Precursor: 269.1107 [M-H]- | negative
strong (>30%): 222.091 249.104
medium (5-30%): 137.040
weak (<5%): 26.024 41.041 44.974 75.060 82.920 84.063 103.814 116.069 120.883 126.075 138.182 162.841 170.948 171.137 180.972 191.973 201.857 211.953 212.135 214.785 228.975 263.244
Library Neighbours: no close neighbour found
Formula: C13H16F2N2O2
Fragments: 249.104 C13H14FN2O2-
Groups: amide; alcohol; secondary amine; benzene ring; pyrrolidine; aryl fluoride
Smiles: CC(NC(=O)C1CC(O)CN1)c1ccc(F)cc1F
Instrument: Bruker timsTOF Pro 2
Collision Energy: 20 eV
Ccs: 169.4
